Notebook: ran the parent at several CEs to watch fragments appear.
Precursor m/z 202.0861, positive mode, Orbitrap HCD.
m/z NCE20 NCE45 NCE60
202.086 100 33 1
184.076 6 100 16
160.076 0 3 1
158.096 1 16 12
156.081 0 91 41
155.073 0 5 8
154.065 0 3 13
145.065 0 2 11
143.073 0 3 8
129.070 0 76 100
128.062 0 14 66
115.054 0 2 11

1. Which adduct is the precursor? [M+H]+
2. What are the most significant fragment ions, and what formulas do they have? 184.076 C12H10NO+, 158.096 C11H12N+, 156.081 C11H10N+, 154.065 C11H8N+
3. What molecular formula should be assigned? C12H11NO2
4. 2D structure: Cc1nc2ccccc2c(C)c1C(=O)O
